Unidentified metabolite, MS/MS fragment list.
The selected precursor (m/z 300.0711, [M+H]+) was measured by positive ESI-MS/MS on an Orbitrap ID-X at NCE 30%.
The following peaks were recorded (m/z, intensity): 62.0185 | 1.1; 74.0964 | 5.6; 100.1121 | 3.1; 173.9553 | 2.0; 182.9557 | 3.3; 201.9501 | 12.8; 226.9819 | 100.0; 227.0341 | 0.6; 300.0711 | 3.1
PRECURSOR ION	C12H19BrN3O+
FORMULA	C12H18BrN3O
RDBE	5
GROUPS	amide, tertiary amine, pyridine, aryl bromide
SMILES	CCN(CC)CCNC(=O)c1ccc(Br)cn1
